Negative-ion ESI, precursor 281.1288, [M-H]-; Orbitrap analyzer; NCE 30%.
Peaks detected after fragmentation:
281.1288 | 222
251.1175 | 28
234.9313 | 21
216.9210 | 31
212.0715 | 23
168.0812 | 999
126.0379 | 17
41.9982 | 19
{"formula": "C17H18N2O2", "smiles": "Cc1cccc(-c2cncc(C(=O)NC3CCOC3)c2)c1", "name": "5-(3-methylphenyl)-N-(oxolan-3-yl)pyridine-3-carboxamide"}
